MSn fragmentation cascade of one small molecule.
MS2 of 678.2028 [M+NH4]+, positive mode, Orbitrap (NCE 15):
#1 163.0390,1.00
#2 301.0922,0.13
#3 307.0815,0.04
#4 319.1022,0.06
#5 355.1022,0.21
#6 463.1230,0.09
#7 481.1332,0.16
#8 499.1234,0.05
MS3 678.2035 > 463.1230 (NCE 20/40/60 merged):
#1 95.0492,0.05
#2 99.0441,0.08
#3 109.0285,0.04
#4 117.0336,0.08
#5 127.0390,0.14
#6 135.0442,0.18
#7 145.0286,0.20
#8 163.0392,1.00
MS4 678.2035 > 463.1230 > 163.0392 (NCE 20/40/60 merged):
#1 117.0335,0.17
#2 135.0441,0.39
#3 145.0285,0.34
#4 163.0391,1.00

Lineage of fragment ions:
C31H36NO16+ -(C9H13NO5)-> C22H23O11+ -(C13H16O8)-> C9H7O3+
{"formula": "C31H32O16", "name": "4-O-(4-Carboxy-3-hydroxy-3-methylbutanoyl)-3,5-di-O-caffeoylquinic acid", "smiles": "CC(O)(CC(=O)O)CC(=O)OC1C(OC(=O)C=Cc2ccc(O)c(O)c2)CC(O)(C(=O)O)CC1OC(=O)C=Cc1ccc(O)c(O)c1"}
